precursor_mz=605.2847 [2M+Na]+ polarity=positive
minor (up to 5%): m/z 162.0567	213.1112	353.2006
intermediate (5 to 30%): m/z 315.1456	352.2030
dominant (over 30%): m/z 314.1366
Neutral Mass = 291.1471
Formula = C16H21NO4
Rdbe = 7
Smiles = c1cc(C(=O)O)ccc1C(=O)N1CCCC(COCC)C1
Instrument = Bruker timsTOF Pro 2
Collision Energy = stepped 20/40/60 eV
Ccs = 246.3
